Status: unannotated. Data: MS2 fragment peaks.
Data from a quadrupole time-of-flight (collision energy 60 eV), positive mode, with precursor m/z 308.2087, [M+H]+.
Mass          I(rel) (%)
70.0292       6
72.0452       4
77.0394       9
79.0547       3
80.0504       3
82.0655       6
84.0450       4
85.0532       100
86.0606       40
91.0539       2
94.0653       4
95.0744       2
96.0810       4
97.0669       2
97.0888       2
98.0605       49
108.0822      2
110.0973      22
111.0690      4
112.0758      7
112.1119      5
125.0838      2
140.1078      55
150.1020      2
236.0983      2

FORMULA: C15H25N5O2
SMILES: C1CC(Cn2nnnc2CN2CCOCC2C2CC2)CCO1
